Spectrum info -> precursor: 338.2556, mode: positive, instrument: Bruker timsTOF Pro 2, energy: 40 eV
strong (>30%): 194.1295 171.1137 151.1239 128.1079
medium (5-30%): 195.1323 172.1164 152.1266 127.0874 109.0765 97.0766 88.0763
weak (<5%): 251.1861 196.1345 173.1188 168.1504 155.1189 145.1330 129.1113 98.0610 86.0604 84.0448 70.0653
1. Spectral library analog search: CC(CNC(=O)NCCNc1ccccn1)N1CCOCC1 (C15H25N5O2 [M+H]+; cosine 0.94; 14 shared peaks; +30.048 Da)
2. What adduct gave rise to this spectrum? [M+H]+
3. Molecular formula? C17H31N5O2
4. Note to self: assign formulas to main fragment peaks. 194.1295 C10H16N3O+, 171.1137 C8H15N2O2+, 151.1239 C9H15N2+, 128.1079 C7H14NO+, 97.0766 C5H9N2+
5. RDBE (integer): 5
6. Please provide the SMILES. Cc1cc(C)n(CC(C)CNC(=O)NCC(C)N2CCOCC2)n1
7. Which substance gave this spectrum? 3-[3-(3,5-dimethyl-1H-pyrazol-1-yl)-2-methylpropyl]-1-[2-(morpholin-4-yl)propyl]urea
